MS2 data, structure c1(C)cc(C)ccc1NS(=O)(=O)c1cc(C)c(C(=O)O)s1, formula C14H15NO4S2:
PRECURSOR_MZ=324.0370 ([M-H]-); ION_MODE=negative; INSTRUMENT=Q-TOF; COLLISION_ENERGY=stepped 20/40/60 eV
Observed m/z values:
63.9636  0.06
70.9971  0.20
80.9810  0.15
97.0127  0.09
120.0825  0.11
216.0854  0.34
280.0475  1.00
324.0369  0.11
Ion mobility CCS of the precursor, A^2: 171.9
